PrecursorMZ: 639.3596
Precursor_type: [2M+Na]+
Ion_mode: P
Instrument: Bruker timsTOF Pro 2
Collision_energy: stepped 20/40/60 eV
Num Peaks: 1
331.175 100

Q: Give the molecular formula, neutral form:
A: C15H24N4O3
Q: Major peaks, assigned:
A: 331.175 C15H24N4NaO3+
